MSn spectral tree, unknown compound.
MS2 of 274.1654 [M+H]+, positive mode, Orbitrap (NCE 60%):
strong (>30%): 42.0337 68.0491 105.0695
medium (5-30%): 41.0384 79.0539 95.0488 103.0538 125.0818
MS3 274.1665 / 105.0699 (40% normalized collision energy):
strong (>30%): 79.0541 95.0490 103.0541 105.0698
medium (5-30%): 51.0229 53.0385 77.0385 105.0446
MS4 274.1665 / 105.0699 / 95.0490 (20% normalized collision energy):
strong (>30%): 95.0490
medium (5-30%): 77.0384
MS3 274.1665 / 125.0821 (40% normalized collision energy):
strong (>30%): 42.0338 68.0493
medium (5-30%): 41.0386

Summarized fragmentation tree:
C14H20N5O+, minus C6H11N5O gives C8H9+
C14H20N5O+, minus C9H11NO gives C5H9N4+
FORMULA: C14H19N5O
SMILES: CC(c1ccccc1)N(CC(N)=O)Cc1cn(C)nn1
